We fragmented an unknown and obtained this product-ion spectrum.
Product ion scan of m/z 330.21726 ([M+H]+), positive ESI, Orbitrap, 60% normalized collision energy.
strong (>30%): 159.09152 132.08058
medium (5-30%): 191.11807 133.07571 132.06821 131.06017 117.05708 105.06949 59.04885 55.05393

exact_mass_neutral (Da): 329.2103
Ion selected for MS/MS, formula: C19H28N3O2+
Determine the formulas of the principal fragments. 191.11807 C11H15N2O+, 159.09152 C10H11N2+, 132.08058 C9H10N+
Fragment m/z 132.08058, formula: C9H10N+
Neutral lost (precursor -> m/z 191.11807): C8H13NO
What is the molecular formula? C19H27N3O2
Unsaturation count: 8
What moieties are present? methoxy; urea; benzene ring; indole
Any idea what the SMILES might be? COCCn1cc(NC(=O)NC2CCCCC2C)c2ccccc21
